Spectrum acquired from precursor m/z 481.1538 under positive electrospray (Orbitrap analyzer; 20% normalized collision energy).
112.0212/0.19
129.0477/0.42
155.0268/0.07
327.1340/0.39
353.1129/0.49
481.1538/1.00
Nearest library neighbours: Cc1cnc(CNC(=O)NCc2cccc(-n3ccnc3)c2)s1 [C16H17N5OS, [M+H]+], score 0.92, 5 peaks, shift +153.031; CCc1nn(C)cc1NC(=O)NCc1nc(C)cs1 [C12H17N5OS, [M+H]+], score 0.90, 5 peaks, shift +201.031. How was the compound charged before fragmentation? [M+H]+. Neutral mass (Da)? 480.1467. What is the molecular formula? C24H24N4O5S. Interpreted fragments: 353.1129 C19H17N2O5+; 327.1340 C18H19N2O4+; 129.0477 C5H9N2S+. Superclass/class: Ethers. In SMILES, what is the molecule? COc1cc(Oc2ccnc3cc(OC)c(OC)cc23)ccc1NC(=O)NC(C)c1nccs1.
